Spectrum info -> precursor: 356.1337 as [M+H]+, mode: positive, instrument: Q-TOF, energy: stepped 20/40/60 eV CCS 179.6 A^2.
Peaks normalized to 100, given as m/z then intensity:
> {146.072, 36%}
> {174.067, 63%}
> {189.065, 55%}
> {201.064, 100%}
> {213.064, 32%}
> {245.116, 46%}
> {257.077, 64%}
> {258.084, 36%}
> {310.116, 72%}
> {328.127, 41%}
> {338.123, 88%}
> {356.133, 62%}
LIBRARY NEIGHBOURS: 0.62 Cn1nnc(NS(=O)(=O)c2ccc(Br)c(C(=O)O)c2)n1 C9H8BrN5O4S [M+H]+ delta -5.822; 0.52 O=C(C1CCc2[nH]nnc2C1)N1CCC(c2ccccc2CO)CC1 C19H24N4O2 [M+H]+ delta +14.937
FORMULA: C15H16F3N5O2
SMILES: O=C(Nc1ccccc1NCC(F)(F)F)c1cn(C2CCOC2)nn1
